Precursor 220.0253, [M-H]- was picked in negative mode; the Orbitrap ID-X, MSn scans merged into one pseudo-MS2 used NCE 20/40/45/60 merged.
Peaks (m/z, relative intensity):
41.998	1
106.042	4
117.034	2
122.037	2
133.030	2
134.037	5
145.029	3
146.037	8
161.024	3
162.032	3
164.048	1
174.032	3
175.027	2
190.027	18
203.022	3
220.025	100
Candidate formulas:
C10H7NO5 (+0.7 ppm), C8H9F2NO2S (+1.7 ppm), C11H11NS2 (-3.2 ppm), C7H8FNO6 (-4.5 ppm); 7 CHNOPSFCl formulas within 5 ppm
Suggest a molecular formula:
C10H7NO5
Which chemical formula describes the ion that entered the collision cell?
C10H6NO5-
Label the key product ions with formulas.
190.027 C10H6O4-; 146.037 C9H6O2-; 134.037 C8H6O2-
Chemical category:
Coumarins and derivatives
Any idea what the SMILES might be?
Cc1cc(=O)oc2c([N+](=O)[O-])c(O)ccc12
